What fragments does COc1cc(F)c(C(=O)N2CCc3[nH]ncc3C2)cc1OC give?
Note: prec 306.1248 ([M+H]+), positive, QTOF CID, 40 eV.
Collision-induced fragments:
strong (30-100%): [183.0459 [C9H8FO3+]]
medium (5-30%): [112.0318,140.0270,155.0509 [C8H8FO2+]]
weak (0-5%): [77.0387 [C6H5+],97.0450 [C6H6F+],127.0560 [C7H8FO+],139.0191 [C7H4FO2+]]
